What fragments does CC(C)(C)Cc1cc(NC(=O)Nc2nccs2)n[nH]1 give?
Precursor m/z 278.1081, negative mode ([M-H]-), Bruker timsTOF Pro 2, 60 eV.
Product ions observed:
99.002 46
121.028 999
152.118 71
178.098 175
CCS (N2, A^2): 267.3
